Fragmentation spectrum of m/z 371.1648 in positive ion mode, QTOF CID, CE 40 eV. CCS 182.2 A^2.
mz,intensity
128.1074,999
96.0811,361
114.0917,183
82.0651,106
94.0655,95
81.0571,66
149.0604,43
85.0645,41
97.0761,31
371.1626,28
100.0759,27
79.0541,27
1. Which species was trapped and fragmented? [M+H]+
2. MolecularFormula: C17H26N2O5S
3. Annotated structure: COC1CC(CN(C)S(=O)(=O)c2cc(C(=O)O)c(C)cc2C)N(C)C1
